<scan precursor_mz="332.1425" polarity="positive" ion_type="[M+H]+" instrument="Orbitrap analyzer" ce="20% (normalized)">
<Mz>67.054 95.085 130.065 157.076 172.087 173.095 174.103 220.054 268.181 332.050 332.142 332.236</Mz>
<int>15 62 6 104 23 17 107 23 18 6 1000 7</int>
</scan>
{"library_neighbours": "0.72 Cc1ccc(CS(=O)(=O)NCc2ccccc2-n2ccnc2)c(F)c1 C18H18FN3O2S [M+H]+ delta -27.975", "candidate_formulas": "C17H21N3O2S (-0.7 ppm), C14H25ClF3NS (+1.2 ppm), C12H21F4N3OS (+3.3 ppm); 26 CHNOPSFCl formulas within 5 ppm", "formula": "C17H21N3O2S", "smiles": "O=S(=O)(CC1CC2(CC2)C1)NCc1ccccc1-n1ccnc1"}
